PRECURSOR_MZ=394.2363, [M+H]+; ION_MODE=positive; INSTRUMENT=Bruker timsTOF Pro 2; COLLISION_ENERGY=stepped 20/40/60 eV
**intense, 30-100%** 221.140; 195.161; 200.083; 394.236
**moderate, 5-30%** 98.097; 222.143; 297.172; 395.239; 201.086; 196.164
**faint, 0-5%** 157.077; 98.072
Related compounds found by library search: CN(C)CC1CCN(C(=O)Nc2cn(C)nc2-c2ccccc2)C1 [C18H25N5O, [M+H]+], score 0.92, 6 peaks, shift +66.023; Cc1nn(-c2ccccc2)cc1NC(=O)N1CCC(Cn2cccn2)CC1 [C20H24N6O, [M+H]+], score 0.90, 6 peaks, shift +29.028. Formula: C21H27N7O. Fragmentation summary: 221.140 C11H17N4O+; 200.083 C11H10N3O+; 195.161 C10H19N4+. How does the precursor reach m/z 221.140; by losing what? C10H11N3. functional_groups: urea; benzene ring; piperidine; pyrazole. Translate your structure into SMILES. Cc1nc(C)n(CC2CCCN(C(=O)Nc3cn(-c4ccccc4)nc3C)C2)n1. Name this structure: 3-[(3,5-dimethyl-1H-1,2,4-triazol-1-yl)methyl]-N-(3-methyl-1-phenyl-1H-pyrazol-4-yl)piperidine-1-carboxamide.
